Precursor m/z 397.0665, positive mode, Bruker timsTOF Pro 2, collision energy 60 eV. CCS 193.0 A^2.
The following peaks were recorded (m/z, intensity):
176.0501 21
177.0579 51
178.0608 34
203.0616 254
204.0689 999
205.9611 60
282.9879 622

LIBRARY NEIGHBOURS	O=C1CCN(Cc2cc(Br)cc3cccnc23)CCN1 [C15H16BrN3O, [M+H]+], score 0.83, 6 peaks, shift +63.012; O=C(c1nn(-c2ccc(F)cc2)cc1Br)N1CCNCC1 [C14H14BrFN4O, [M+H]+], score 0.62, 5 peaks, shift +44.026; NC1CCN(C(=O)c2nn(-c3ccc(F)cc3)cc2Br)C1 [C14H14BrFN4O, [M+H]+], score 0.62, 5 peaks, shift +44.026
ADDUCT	[M+H]+
FORMULA	C19H17BrN4O
GROUPS	amide, primary amine, benzene ring, pyridine, pyrrolidine, aryl bromide
SMILES	NC1CCN(C(=O)c2cc(-c3cccnc3)nc3c(Br)cccc23)C1
